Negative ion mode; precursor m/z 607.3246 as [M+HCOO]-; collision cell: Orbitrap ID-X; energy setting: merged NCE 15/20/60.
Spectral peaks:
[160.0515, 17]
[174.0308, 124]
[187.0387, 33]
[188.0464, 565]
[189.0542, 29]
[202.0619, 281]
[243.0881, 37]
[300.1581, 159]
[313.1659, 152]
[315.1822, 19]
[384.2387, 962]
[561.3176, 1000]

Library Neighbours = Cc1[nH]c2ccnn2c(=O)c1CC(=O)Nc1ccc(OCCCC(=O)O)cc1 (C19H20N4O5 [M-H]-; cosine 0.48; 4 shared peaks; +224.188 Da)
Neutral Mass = 562.3268
Formula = C31H42N6O4
Neutral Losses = CH2O2 (formic acid from the adduct) to 561.3176
Name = Tandutinib
Smiles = COc1cc2c(N3CCN(C(=O)Nc4ccc(OC(C)C)cc4)CC3)ncnc2cc1OCCCN1CCCCC1
